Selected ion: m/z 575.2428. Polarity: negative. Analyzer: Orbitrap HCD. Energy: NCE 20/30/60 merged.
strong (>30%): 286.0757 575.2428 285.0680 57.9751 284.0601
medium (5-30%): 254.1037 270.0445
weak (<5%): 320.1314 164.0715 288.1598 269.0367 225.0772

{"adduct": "[M-H]-", "neutral_mass": "576.2519", "formula": "C30H36N6O4S", "fragments": "320.1314 C17H22NO3S-, 288.1598 C17H22NO3-, 286.0757 C13H12N5OS-, 284.0601 C13H10N5OS-, 270.0445 C12H8N5OS-, 254.1037 C13H12N5O-, 164.0715 C9H10NO2-", "name": "IL-15-IN-1", "smiles": "CCOC(=O)c1cccc(NC(=O)CCCCCCCSc2nnc(Cc3nn(C)c(=O)c4ccccc34)n2C)c1"}
